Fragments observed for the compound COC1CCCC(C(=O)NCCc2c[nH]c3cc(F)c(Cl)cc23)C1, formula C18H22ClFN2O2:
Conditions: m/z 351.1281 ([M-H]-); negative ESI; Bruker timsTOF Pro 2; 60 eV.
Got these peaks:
ABUNDANT [above 30% of base peak]:
126.0345 [C9H4N-] 146.0396 [C9H5FN-] 168.0019 [C8H4ClFN-] 182.0169 [C9H6ClFN-]
LESS ABUNDANT [5-30%]:
124.0756 [C7H10NO-] 156.1015 [C8H14NO2-] 194.0179 [C10H6ClFN-]
LOW ABUNDANCE [below 5%]:
154.0533 [C10H6N2-] 160.0552 [C10H7FN-] 180.0024 [C9H4ClFN-] 181.0087 191.0627 211.0438 [C10H9ClFN2-] 238.0262
CCS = 180.3
